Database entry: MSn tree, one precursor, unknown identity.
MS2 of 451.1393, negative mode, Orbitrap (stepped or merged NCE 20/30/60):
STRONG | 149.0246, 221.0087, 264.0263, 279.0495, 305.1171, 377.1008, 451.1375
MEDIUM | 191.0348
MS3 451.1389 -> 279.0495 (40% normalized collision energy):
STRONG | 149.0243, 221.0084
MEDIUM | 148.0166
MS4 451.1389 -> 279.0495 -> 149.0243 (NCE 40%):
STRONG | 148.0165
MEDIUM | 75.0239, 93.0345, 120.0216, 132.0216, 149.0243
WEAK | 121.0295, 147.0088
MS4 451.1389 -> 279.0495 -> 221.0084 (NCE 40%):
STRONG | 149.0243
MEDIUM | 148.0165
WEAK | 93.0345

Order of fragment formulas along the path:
C25H23O8- -(C12H12O)-> C13H11O7- -(C5H6O4)-> C8H5O3-
C25H23O8- -(C12H12O)-> C13H11O7- -(C3H6O)-> C10H5O6-
Adduct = [M-H]-
Formula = C25H24O8
Smiles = COC(=O)C1(Cc2ccc3c(c2)C=CC(C)(C)O3)OC(=O)C(OC)=C1c1ccc(O)c(O)c1
